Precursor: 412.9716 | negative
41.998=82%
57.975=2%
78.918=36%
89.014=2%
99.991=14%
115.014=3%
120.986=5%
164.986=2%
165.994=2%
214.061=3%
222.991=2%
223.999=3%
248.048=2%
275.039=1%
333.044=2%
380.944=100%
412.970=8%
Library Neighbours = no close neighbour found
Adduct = [M-H]-
Formula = C14H12BrFN4O3S
Smiles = COC(=O)NNC(=O)c1nc(SCc2ccc(F)cc2)ncc1Br
Instrument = Orbitrap ID-X
Collision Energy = merged NCE 15/20/60
